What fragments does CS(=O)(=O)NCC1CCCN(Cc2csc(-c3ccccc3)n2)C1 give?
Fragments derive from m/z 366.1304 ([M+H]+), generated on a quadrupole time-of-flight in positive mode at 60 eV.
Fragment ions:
#Ion m/z	RelativeIntensity	Annotation
104.050	100
174.038	65	C10H8NS+
70.996	43
147.027	9
77.039	6	C6H5+
130.066	3
84.081	2	C5H10N+
162.038	2	C9H8NS+
96.081	2	C6H10N+
